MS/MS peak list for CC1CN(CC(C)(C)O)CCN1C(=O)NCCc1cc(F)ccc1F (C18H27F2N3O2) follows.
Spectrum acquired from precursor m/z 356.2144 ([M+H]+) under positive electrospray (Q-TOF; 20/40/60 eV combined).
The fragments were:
173.1657 100 C9H21N2O+
155.1547 34 C9H19N2+
140.1313 10 C8H16N2+
112.1127 7 C7H14N+
97.0767 6 C5H9N2+
98.0971 4 C6H12N+
356.2151 4 C18H28F2N3O2+
99.0923 3 C5H11N2+
98.0841 3 C5H10N2+
84.0816 2 C5H10N+
